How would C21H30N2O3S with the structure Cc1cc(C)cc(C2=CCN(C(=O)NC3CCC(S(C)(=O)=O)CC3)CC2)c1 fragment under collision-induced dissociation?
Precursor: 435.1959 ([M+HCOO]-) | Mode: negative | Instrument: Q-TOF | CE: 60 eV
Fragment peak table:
63.962 5
78.986 100
131.087 24
155.015 22
186.130 4
267.165 2
339.226 2
CCS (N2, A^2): 214.8
